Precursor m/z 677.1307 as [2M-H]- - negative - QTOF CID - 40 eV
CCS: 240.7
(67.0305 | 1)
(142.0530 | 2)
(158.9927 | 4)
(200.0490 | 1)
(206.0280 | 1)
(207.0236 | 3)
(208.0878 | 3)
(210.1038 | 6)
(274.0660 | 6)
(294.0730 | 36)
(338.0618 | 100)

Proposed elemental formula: C14H14FN3O4S. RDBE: 9. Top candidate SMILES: O=C(O)c1ccc(F)c(S(=O)(=O)N2CCC(n3cccn3)C2)c1.
